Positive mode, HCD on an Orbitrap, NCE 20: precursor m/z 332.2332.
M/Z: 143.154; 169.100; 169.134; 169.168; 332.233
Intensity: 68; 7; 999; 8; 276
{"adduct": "[M+H]+", "formula": "C19H29N3O2", "groups": "tertiary amine; urea; benzene ring; pyrrolidine", "smiles": "CCCN1CCC(CNC(=O)NC(C)C2COc3ccccc32)C1"}
